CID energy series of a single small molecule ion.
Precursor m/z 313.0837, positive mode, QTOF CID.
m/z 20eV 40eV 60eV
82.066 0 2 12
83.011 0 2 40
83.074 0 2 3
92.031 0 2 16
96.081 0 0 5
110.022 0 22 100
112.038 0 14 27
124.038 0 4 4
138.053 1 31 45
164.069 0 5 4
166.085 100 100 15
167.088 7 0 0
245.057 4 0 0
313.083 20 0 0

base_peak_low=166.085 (C7H11F3N+); base_peak_high=110.022 (C3H3F3N+)
adduct: [M+H]+
formula: C11H15F3N2O3S
smiles: O=S(=O)(NC1CCN(CC(F)(F)F)CC1)c1ccco1
